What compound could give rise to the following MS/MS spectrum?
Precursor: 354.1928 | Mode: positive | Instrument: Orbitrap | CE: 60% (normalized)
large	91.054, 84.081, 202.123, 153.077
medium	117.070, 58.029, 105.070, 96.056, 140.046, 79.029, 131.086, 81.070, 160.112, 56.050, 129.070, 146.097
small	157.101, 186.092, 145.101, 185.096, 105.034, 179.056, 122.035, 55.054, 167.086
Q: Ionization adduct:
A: [M+H]+
Q: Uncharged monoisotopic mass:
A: 353.1852
Q: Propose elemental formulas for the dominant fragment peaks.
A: 202.123 C13H16NO+; 91.054 C7H7+; 84.081 C5H10N+
Q: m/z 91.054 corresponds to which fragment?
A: C7H7+
Q: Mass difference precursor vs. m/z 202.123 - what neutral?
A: C6H8N4O
Q: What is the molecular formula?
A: C19H23N5O2
Q: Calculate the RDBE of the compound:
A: 11
Q: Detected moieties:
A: amide, urea, benzene ring, pyrrolidine
Q: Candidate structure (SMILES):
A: CNC(=O)c1ccc(NC(=O)N2CCCC2(C)Cc2ccccc2)nn1
